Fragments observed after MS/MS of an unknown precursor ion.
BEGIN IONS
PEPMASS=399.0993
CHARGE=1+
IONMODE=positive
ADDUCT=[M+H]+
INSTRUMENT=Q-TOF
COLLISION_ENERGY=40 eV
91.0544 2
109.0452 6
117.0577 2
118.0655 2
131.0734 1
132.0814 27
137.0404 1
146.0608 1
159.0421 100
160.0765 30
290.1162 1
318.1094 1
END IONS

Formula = C18H17F3N2O3S
Smiles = O=C1Cc2ccccc2N1CCNS(=O)(=O)Cc1ccccc1C(F)(F)F
